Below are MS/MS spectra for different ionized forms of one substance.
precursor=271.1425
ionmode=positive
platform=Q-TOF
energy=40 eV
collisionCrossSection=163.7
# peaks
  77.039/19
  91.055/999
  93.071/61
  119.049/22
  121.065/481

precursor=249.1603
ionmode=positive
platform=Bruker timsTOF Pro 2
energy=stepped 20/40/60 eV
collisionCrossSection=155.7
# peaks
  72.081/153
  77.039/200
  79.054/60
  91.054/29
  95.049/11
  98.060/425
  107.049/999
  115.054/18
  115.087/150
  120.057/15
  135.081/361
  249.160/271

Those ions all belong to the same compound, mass 248.1533 from 271.1425 as [M+Na]+, 248.1530 from 249.1603 as [M+H]+.
1. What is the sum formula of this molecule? C14H20N2O2
2. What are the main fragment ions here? from the [M+Na]+ precursor, 121.065 C8H9O+; 93.071 C7H9+; 91.055 C7H7+
3. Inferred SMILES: CC(Cc1ccc(O)cc1)NC(=O)N1CCCC1
